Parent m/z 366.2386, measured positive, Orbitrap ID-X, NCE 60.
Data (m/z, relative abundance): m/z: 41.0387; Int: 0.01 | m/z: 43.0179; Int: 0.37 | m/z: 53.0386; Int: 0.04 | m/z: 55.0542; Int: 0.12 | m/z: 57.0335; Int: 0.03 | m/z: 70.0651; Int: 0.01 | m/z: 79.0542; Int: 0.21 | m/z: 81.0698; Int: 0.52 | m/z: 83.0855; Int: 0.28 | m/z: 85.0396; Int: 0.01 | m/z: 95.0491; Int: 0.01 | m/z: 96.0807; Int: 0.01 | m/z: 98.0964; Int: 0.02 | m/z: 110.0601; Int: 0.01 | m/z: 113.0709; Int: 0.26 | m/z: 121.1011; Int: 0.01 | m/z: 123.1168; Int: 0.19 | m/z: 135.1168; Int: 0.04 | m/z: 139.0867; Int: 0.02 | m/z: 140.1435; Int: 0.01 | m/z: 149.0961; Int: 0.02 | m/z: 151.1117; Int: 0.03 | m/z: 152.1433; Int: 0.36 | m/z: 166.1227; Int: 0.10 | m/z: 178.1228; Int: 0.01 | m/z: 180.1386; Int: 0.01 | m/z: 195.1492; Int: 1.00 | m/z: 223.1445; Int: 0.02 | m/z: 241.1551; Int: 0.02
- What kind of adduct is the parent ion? [M+H]+
- What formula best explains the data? C19H31N3O4
- SMILES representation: CC1CC(C)(C)CC2(C1)NC(=O)N(CC(=O)NC(C)(CO)C1CC1)C2=O
